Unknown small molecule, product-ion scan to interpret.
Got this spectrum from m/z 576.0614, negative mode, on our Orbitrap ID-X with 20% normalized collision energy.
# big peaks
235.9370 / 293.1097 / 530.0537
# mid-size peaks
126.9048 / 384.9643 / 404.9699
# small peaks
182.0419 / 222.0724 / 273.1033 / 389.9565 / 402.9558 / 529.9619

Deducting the [M+HCOO]- adduct from the precursor gives 576.0614 - 44.9982 = 531.0632 Da.
Allowing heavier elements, C21H21F3IN3O2 fits at +0.3 ppm (RDBE 11).
Given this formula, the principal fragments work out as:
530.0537 C21H20F3IN3O2-, loss of formic acid from the adduct (CH2O2)
235.9370 C6H4FIN-, loss of C16H18F2N2O4
182.0419 C9H6F2NO-, loss of C13H16FIN2O3
126.9048 I-, loss of C22H22F3N3O4; iodide
Substructures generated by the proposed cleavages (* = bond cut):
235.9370 *Nc1ccc(I)cc1F
The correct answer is Cobimetinib, C21H21F3IN3O2, SMILES O=C(c1ccc(F)c(F)c1Nc1ccc(I)cc1F)N1CC(O)(C2CCCCN2)C1.
Other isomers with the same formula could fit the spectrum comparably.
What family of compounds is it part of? Benzenoids > Benzene and substituted derivatives > Benzoic acids and derivatives
